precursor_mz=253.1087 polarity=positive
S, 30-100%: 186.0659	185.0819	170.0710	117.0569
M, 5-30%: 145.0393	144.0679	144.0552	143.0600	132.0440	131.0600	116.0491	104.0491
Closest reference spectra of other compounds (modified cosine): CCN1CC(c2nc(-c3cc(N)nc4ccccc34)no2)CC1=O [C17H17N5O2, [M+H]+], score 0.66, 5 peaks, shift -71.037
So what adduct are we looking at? [M+H]+
Which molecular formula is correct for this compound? C14H12N4O
What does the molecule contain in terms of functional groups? benzene ring, imidazole
Predicted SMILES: c1(-n2ccnc2)cccc(-c2noc(C3CC3)n2)c1
Instrument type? Orbitrap ID-X
CE: 60% (normalized)
